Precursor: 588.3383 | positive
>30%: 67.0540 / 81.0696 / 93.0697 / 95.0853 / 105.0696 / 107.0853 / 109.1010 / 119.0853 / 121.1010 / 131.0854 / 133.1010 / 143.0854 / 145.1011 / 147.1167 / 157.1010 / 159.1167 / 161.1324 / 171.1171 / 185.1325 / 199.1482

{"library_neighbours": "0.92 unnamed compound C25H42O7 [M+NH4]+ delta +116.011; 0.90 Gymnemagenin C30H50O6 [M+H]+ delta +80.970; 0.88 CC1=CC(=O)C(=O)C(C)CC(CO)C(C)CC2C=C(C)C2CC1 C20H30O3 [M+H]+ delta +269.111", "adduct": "[M+NH4]+", "neutral_mass": "570.3040", "candidate_formulas": "C25H51ClN4O4S2 (+0.8 ppm), C29H46O11 (+0.8 ppm), C41H43Cl (-1.5 ppm), C20H43ClF4N8O4 (+2.2 ppm); 148 CHNOPSFCl formulas within 5 ppm", "formula": "C29H46O11", "class": "Lipids and lipid-like molecules > Prenol lipids > Terpene glycosides", "groups": "carboxylic acid; ester; alcohol; glycoside", "smiles": "C=C1C(OC2OC(CO)C(O)C(O)C2O)CC2C(C)(C)C(O)CCC2(C)C1CCC(C)=CCOC(=O)CC(=O)O", "instrument": "Orbitrap ID-X", "collision_energy": "NCE 60"}
